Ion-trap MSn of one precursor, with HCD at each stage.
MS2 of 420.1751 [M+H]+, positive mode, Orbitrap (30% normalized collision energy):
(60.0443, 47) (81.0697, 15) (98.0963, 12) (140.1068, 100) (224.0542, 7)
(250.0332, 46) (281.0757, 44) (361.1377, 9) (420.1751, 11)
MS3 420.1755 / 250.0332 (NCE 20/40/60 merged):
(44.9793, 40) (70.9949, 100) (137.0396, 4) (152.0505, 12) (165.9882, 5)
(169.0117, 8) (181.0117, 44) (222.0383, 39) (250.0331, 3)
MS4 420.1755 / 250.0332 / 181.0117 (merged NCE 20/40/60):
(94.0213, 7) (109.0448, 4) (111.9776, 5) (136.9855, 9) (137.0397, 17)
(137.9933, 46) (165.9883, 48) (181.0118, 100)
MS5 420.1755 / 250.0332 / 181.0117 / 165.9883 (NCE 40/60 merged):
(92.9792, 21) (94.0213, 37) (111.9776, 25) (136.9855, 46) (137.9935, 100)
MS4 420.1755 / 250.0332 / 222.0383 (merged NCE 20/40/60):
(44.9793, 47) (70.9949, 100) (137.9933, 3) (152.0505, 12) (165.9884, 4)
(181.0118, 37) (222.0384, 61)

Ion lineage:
C21H27FN3O3S+, minus C9H18N2O gives C12H9FNO2S+, minus CO gives C11H9FNOS+
Top-ranked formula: C21H26FN3O3S
Predicted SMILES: COc1ccc(-c2nc(C)c(C(=O)N(C)C3CCC(NC(C)=O)CC3)s2)c(F)c1
